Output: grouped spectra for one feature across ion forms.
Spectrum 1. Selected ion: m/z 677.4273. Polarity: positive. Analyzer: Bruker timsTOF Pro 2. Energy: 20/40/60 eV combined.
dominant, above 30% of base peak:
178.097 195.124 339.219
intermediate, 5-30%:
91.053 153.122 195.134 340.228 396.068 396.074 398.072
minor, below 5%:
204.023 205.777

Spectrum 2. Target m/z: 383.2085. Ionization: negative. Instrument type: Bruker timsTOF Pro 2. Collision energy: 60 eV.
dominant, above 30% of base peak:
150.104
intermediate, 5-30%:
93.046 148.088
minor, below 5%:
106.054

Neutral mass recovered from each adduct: 338.2100 from 677.4273 as [2M+H]+, 338.2103 from 383.2085 as [M+HCOO]-.
1. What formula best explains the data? C20H26N4O
2. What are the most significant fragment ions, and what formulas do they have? from the [2M+H]+ precursor, 339.219 C20H27N4O+, 195.124 C9H15N4O+, 178.097 C9H12N3O+, 91.053 C7H7+
3. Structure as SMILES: C1CN(C(=O)NC(c2ccccc2)C2CCC2)CCC1c1c[nH]cn1
